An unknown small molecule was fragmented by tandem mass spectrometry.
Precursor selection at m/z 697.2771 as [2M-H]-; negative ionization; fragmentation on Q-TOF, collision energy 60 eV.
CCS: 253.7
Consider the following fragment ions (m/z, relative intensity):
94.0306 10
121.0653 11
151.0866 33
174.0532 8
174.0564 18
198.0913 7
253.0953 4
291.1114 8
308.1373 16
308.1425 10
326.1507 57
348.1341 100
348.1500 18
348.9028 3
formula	C20H19N3O3
smiles	Cc1cccc(Oc2cc(CNC(=O)c3cc[nH]c(=O)c3)ccn2)c1C
